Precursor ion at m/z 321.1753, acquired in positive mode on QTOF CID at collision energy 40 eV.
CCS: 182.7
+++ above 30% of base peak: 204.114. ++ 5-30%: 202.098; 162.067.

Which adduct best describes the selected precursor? [M+H]+
Possible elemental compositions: C14H29N2O2PS (-2.2 ppm), C16H24N4OS (+2.9 ppm), C12H24N4O6 (-4.9 ppm), C15H23F3N2O2 (-9.8 ppm), C16H21FN4O2 (+9.9 ppm); 28 CHNOPSFCl formulas within 10 ppm
From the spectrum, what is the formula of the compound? C16H24N4OS
MS2 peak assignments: 204.114 C11H14N3O+; 202.098 C11H12N3O+; 162.067 C8H8N3O+
Elucidated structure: Cc1nc(N2CCCC2)ccc1NC(=O)N(C)C1CCSC1
Proposed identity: 3-methyl-1-[2-methyl-6-(pyrrolidin-1-yl)pyridin-3-yl]-3-(thiolan-3-yl)urea
